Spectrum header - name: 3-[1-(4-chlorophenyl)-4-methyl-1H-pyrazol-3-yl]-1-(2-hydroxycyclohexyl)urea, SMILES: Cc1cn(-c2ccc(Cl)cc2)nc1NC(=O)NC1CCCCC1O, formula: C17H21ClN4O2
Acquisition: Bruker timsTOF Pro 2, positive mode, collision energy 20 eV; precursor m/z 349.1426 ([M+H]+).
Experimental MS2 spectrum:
strong (>30%): 208.0644 349.1436
medium (5-30%): 98.0969 116.1075 234.0435 251.0697 331.1331
weak (<5%): 81.0705
Collision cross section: 184.8
